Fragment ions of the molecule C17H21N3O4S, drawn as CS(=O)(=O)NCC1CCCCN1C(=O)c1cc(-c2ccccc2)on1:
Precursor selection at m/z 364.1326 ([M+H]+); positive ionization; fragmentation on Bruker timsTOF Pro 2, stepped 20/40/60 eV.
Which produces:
INTENSE, > 30 %:
105.0339,141.1025,172.0397,269.1292,364.1326
MODERATE, 5–30 %:
77.0389,81.0702,96.0811,116.0499,219.0800,268.1441,346.1217
Ion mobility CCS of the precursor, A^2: 183.6
